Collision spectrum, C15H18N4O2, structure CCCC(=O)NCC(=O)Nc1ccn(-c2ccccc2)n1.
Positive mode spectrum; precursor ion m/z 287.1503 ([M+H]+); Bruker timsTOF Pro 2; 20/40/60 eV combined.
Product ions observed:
peak_list = {
    91.055: 2,
    100.076: 5,
    106.066: 3,
    116.050: 3,
    118.065: 3,
    119.061: 3,
    128.071: 5,
    133.077: 3,
    143.062: 4,
    160.088: 100,
    217.109: 9,
    269.140: 3
}
